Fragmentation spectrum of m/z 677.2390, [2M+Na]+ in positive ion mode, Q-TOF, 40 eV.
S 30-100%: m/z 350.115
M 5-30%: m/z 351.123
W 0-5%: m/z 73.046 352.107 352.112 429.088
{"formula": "C14H21N3O4S", "fragments": "350.115 C14H21N3NaO4S+"}
